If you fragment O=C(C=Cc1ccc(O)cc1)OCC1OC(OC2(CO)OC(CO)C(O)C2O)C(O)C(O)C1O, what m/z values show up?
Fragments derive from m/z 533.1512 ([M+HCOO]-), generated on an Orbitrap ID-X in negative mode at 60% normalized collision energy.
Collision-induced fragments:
**large [over 30%]** 145.0295 [C9H5O2-], 119.0501 [C8H7O-]
**medium [5 to 30%]** 163.0401 [C9H7O3-], 117.0345 [C8H5O-], 59.0135 [C2H3O2-], 161.0608 [C10H9O2-], 71.0135 [C3H3O2-]
**small [up to 5%]** 205.0505 [C11H9O4-], 89.0241 [C3H5O3-], 101.0242 [C4H5O3-], 113.0243 [C5H5O3-], 177.0557 [C10H9O3-]
